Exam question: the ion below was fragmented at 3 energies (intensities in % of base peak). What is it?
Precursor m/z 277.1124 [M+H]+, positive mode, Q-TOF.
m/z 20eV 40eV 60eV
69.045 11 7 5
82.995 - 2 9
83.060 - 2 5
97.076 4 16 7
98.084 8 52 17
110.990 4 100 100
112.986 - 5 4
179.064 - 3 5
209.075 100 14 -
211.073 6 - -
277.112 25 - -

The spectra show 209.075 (C10H13N2OS+) as the strongest signal at low energy, with 110.990 (C5H3OS+) taking its place at high energy.
Q: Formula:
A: C13H16N4OS
Q: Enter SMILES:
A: CN1CCN(C(=O)c2cccs2)CC1c1ncc[nH]1
